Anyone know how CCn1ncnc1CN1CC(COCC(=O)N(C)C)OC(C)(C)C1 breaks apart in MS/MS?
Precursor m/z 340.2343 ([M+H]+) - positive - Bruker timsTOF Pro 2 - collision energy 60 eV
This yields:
peak(82.040, 0.05)
peak(82.065, 0.24)
peak(84.081, 0.07)
peak(86.061, 0.13)
peak(96.081, 0.07)
peak(98.097, 0.41)
peak(110.072, 0.09)
peak(140.108, 1.00)
Ion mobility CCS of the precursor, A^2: 178.5
